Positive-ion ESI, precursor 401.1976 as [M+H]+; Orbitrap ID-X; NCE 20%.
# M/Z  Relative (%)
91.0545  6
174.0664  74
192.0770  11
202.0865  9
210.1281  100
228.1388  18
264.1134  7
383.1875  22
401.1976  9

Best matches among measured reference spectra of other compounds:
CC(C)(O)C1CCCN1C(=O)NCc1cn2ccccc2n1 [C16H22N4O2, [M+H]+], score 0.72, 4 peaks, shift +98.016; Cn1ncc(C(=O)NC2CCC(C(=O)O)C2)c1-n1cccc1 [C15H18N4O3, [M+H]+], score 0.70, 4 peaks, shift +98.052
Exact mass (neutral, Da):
400.1899
Anyone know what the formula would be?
C24H24N4O2
What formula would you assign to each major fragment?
383.1875 C24H23N4O+; 228.1388 C15H18NO+; 210.1281 C15H16N+; 202.0865 C12H12NO2+; 174.0664 C9H8N3O+
Annotated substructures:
amide; alcohol; benzene ring; pyridine; imidazole
Which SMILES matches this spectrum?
O=C(CCc1nc2ncccc2[nH]1)N(Cc1ccccc1)CC(O)c1ccccc1
